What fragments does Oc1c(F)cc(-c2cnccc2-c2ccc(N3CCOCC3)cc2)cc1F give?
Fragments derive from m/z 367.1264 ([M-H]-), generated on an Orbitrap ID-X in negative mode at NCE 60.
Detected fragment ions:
productMz = [321.084,296.076,309.083,323.099,367.125,295.078,289.077,301.077,43.019]
intensity = [100,93,92,68,59,45,18,16,15]
annotation = ["C19H11F2N2O-","","","C19H13F2N2O-","C21H17F2N2O2-","","","C19H10FN2O-","C2H3O-"]
